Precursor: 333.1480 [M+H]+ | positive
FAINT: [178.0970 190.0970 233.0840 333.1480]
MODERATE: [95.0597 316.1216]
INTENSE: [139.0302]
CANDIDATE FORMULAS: C17H21ClN4O (+1.0 ppm), C14H22ClFN4O2 (-2.4 ppm), C15H17FN6O2 (+3.1 ppm), C17H23F3OS (-4.4 ppm); 27 CHNOPSFCl formulas within 5 ppm
FORMULA: C17H21ClN4O
PRECURSOR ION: C17H22ClN4O+
FRAGMENTS: 316.1216 C17H19ClN3O+, 190.0970 C10H12N3O+, 178.0970 C9H12N3O+, 95.0597 C5H7N2+
SMILES: Cc1cc(Cl)ccc1CNC1CCC(=O)NC1c1ccnn1C
INSTRUMENT: Orbitrap ID-X
COLLISION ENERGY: NCE 20
